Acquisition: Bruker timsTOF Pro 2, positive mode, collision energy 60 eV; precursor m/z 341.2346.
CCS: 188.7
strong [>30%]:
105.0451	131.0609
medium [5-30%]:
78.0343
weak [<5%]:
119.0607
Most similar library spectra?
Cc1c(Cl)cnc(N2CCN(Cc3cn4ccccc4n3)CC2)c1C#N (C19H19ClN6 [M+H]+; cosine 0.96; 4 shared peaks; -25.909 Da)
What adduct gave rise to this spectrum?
[M+H]+
Write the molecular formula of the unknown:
C20H28N4O
Major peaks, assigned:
131.0609 C8H7N2+, 105.0451 C6H5N2+, 78.0343 C5H4N+
What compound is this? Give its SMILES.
O=C(CC1CCCC1)NC1CCN(Cc2cn3ccccc3n2)CC1
